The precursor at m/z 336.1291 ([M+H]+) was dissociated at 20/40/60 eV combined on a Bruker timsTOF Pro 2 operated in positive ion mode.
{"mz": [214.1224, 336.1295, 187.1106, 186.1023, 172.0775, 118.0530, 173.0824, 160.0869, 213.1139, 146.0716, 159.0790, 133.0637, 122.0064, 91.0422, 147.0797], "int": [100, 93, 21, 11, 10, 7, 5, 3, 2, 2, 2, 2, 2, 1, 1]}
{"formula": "C18H17N5S", "smiles": "N#Cc1csc(CNc2ccc(-c3nnc4n3CCCC4)cc2)c1"}
